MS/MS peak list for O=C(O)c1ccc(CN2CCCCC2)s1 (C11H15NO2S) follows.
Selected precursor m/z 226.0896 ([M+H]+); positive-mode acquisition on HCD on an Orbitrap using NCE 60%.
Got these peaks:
**Large (> 30 %)** 97.010 [C5H5S+]; 113.005 [C5H5OS+]; 141.000 [C6H5O2S+]
**Medium (5–30 %)** 44.979; 53.038 [C4H5+]; 85.010 [C4H5S+]
**Small (≤ 5 %)** 68.979; 84.080 [C5H10N+]
